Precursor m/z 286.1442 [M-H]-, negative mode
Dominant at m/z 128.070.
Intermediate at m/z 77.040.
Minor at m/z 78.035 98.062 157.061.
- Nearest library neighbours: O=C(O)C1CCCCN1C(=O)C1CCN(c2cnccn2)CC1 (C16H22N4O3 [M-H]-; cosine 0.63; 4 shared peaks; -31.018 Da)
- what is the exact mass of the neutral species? 287.1521
- What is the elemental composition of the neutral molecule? C17H21NO3
- Any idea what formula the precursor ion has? C17H20NO3-
- Fragment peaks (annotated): 128.070 C6H10NO2-; 77.040 C6H5-
- Which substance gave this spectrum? 3-methyl-1-(5-phenylpent-4-enoyl)pyrrolidine-3-carboxylic acid
- Candidate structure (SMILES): CC1(C(=O)O)CCN(C(=O)CCC=Cc2ccccc2)C1
- MS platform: Bruker timsTOF Pro 2
- CE: 60 eV
- Collision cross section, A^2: 172.9
